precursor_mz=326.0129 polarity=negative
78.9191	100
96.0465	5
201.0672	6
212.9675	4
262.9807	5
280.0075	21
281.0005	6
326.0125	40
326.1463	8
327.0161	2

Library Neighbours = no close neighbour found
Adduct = [M-H]-
Neutral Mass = 327.0219
Formula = C12H14BrN3O3
Fragments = 280.0075 C11H11BrN3O-, 262.9807 C11H8BrN2O-, 201.0672 C11H9N2O2-, 96.0465 C5H6NO-, 78.9191 Br-
Smiles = NC(=O)C1(O)CCCN(C(=O)c2ccncc2Br)C1
Instrument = Bruker timsTOF Pro 2
Collision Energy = 20/40/60 eV combined
Ccs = 172.5
